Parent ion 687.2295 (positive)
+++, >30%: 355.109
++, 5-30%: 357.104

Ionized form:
[2M+Na]+
Neutral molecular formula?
C17H20N2O3S
Which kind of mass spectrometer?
Bruker timsTOF Pro 2
Collision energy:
60 eV
Collision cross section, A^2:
238.3
